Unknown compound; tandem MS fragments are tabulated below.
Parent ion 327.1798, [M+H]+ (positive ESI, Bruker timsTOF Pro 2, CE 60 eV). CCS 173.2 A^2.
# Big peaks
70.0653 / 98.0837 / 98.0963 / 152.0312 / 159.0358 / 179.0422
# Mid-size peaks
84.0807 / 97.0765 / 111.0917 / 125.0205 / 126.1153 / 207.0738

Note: [M+H]+ assumed; M = 327.1798 - 1.0073 = 326.1725 Da.
31 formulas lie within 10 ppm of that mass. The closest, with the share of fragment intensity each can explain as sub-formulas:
C11H19FN10O -0.6 ppm, 89%
C11H27FN6S2 +0.8 ppm, 89%
C11H27N4O5P +1.9 ppm, 89%
C16H21F3N4 +2.1 ppm, 89%
C10H23FN6O5 +3.5 ppm, 85%
Tie-break: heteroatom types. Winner C16H21F3N4 (+2.1 ppm, RDBE 7); runner-up C11H19FN10O needs more element kinds.
Formulas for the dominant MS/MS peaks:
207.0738 C11H9F2N2+, loss of C5H13FN2
179.0422 C9H5F2N2+, loss of C7H17FN2
152.0312 C8H4F2N+, loss of C8H18FN3
125.0205 C7H3F2+, loss of C9H19FN4
111.0917 C6H11N2+, loss of C10H11F3N2
98.0963 C6H12N+, loss of C10H10F3N3
98.0837 C5H10N2+, loss of C11H12F3N2
97.0765 C5H9N2+, loss of C11H13F3N2
70.0653 C4H8N+, loss of C12H14F3N3
Substructure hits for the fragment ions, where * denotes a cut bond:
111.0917 *CN1CCN(C)CC1
98.0837 *N1CCN(C)CC1
97.0765 *N1CCN(C)CC1
Structure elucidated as CC(CN1CCN(C)CC1)Nc1cc(C#N)ccc1C(F)(F)F; its formula is C16H21F3N4.
